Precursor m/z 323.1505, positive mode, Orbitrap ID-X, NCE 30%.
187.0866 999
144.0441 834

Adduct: [M+H]+
Candidate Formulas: C10H20ClFN8O (-0.1 ppm), C9H20FN8O2P (+0.4 ppm), C18H18N4O2 (+0.8 ppm); 21 CHNOPSFCl formulas within 5 ppm
Formula: C18H18N4O2
Smiles: O=C(NCCn1cnc(C2CC2)cc1=O)c1ccc2cc[nH]c2c1
